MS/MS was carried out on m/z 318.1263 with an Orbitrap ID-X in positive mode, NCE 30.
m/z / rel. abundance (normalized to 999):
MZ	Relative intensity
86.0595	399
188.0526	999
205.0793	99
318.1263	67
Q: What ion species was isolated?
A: [M+H]+
Q: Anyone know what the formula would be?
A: C16H19N3O2S
Q: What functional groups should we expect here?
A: amide; alcohol; secondary amine; benzene ring; pyrrolidine; thiazole
Q: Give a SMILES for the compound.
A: Cc1ncsc1-c1ccc(CNC(=O)C2CC(O)CN2)cc1
